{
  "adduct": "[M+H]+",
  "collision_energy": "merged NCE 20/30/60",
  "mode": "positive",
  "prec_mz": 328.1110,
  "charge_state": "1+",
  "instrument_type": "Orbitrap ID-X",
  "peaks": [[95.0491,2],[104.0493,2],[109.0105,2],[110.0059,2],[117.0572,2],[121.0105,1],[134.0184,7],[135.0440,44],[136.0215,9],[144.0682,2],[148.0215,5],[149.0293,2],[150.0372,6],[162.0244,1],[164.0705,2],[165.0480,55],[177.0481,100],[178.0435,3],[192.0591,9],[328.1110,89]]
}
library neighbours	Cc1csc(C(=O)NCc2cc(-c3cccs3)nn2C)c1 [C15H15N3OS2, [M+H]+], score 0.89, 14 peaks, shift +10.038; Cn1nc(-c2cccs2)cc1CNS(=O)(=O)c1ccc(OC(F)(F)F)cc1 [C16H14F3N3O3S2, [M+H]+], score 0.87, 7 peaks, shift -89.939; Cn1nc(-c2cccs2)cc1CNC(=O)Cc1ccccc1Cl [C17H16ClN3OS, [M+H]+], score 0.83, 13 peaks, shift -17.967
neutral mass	327.1041
formula	C17H17N3O2S
fragments	192.0591 C9H10N3S+; 177.0481 C9H9N2S+; 165.0480 C8H9N2S+; 148.0215 C8H6NS+; 135.0440 C8H7O2+
smiles	COc1ccccc1C(=O)NCc1cc(-c2cccs2)nn1C
